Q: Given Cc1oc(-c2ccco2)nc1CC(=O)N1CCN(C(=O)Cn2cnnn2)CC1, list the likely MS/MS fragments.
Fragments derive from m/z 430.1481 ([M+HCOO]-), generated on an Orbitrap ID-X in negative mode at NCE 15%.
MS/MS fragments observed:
strong (>30%): 384.1423 [C17H18N7O4-]
medium (5-30%): 44.9977 274.1191 [C14H16N3O3-] 329.1251
weak (<5%): 140.0824 162.0555 [C9H8NO2-] 167.0932 [C7H11N4O-]
